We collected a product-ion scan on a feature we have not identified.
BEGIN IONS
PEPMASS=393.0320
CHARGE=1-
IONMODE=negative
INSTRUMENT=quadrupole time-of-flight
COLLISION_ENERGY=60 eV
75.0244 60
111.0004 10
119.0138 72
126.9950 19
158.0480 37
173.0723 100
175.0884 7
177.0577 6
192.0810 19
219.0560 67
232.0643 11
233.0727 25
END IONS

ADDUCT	[M-H]-
FORMULA	C17H15ClN2O5S
SMILES	CN1CCc2c(NS(=O)(=O)c3ccc(C(=O)O)cc3Cl)cccc2C1=O
